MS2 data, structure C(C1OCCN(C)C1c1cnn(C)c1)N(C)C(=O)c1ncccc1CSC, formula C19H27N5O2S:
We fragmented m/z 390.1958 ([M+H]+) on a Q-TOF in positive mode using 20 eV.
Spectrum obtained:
tall (> 30 %):
112.076,194.129,209.075,390.197
medium (5–30 %):
95.061,109.076,137.071,166.032,333.138
short (≤ 5 %):
163.087,317.144
